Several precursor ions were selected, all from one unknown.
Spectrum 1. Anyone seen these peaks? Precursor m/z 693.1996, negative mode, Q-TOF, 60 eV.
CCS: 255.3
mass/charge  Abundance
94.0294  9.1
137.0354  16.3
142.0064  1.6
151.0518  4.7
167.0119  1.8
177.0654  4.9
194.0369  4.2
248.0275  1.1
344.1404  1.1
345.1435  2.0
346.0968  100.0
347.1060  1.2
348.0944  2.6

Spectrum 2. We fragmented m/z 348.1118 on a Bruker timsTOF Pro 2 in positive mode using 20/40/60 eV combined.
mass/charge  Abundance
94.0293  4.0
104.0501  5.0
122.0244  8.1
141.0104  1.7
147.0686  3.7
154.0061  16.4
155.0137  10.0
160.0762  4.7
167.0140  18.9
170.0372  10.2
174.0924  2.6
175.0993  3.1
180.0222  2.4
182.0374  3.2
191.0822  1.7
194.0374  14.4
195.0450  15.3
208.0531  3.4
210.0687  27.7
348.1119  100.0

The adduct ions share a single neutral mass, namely 347.1034 from 693.1996 as [2M-H]-; 347.1045 from 348.1118 as [M+H]+.
Formula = C17H18ClN3O3
Fragments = from the [M+H]+ precursor, 210.0687 C11H13ClNO+, 194.0374 C10H9ClNO+, 170.0372 C8H9ClNO+, 154.0061 C7H5ClNO+, 122.0244 C6H4NO2+
Smiles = c1(=O)cc(C(=O)NC2CCN(c3cc(Cl)ccc3OC)C2)cc[nH]1
